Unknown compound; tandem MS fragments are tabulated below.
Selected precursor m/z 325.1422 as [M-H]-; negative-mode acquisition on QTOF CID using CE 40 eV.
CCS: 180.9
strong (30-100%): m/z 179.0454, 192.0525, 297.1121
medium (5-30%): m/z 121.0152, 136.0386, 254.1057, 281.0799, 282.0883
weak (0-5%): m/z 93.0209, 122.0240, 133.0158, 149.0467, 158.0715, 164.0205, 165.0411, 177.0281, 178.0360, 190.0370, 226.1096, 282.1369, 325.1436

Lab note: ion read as [M-H]-, so M = 325.1422 + 1.0073 = 326.1495 Da.
Taking C16H18N6O2 from the 45 candidates at 10 ppm (+1.1 ppm error, RDBE 11).
Assigned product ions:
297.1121 C14H13N6O2-, loss of ethylene (C2H4)
282.0883 C13H10N6O2-, loss of C3H7
281.0799 C13H9N6O2-, loss of C3H8
192.0525 C7H6N5O2-, loss of C9H11N
179.0454 C6H5N5O2-, loss of C10H12N
149.0467 C6H5N4O-, loss of C10H12N2O
121.0152 C4HN4O-, loss of C12H16N2O
Result: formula C16H18N6O2, SMILES Cn1c(=O)[nH]c(=O)c2nc(NCC3(c4ccccn4)CCC3)[nH]c21
